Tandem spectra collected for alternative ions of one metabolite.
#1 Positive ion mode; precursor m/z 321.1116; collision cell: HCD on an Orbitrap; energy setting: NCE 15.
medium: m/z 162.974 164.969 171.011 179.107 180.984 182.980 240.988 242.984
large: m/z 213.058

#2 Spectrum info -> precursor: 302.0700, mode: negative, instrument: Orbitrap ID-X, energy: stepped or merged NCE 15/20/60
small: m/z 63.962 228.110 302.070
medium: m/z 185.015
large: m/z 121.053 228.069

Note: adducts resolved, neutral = 303.0778 from 321.1116 as [M+NH4]+; 303.0773 from 302.0700 as [M-H]-.
- Formula: C12H17NO6S
- Exercise: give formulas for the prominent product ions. from the [M-H]- precursor, 228.069 C10H14NO3S-; 185.015 C7H7NO3S-; 63.962 O2S-
- Structure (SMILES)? Cc1cc(S(=O)(=O)NOCC(=O)O)ccc1OC(C)C
